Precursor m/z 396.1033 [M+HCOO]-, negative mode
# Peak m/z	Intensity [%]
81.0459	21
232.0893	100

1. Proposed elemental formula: C16H18FN3O3S
2. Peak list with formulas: 232.0893 C12H11FN3O-; 81.0459 C4H5N2-
3. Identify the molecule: 1-(1,1-dioxo-1lambda6-thiolan-3-yl)-N-[(4-fluorophenyl)methyl]-5-methyl-1H-pyrazole-4-carboxamide
4. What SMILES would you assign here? Cc1c(C(=O)NCc2ccc(F)cc2)cnn1C1CCS(=O)(=O)C1
5. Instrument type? Bruker timsTOF Pro 2
6. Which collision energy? 40 eV
7. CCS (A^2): 193.7
